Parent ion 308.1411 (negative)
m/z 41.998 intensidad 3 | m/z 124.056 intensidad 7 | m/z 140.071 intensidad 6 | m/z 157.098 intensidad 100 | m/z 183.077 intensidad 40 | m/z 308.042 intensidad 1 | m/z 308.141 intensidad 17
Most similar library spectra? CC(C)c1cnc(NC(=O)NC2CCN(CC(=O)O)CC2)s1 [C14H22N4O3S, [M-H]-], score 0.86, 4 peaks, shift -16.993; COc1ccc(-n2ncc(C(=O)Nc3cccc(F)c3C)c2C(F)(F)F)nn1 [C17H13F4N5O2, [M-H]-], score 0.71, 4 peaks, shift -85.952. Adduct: [M-H]-. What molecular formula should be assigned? C15H20FN3O3. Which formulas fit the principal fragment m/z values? 183.077 C8H11N2O3-, 157.098 C7H13N2O2-, 140.071 C7H10NO2-, 124.056 C7H7FN-. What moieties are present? carboxylic acid, tertiary amine, urea, benzene ring, piperidine, aryl fluoride. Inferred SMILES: Cc1cc(F)cc(NC(=O)NC2CCN(CC(=O)O)CC2)c1. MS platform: Orbitrap ID-X. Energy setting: NCE 20.
